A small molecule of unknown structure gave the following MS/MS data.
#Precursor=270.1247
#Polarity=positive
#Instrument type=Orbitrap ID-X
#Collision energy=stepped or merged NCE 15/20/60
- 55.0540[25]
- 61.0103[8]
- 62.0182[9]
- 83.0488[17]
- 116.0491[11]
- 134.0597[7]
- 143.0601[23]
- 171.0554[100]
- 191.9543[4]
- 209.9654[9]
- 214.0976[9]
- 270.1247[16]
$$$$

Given [M+H-H2O]+, one obtains M = 270.1247 + 17.0033 = 287.1280 Da.
Even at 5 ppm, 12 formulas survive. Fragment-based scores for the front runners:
C12H18FN3O4 -0.5 ppm, 27%
C8H23ClN5O2P +0.7 ppm, 78%
C13H22NO4P -2.3 ppm, 27%
C7H19ClFN7O2 +2.5 ppm, 76%
C15H17N3O3 +3.5 ppm, 86%
Consensus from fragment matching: C15H17N3O3 (+3.5 ppm error, RDBE 9).
Breaking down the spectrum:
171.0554 C10H7N2O+, loss of C5H9NO
143.0601 C9H7N2+, loss of C6H9NO2
116.0491 C8H6N+, loss of C7H10N2O2
83.0488 C5H7O+, loss of C10H9N3O
55.0540 C4H7+, loss of C11H9N3O2
Interpreted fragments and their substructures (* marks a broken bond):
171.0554 *C(=O)c1ccc(-n2cccn2)cc1
143.0601 *c1ccc(-n2cccn2)cc1
83.0488 *C(=O)C(C)C(*)C
55.0540 *C(C)C(*)C
It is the C15H17N3O3 compound drawn as c1ccnn1-c1ccc(C(=O)NC(C)C(C)C(=O)O)cc1.
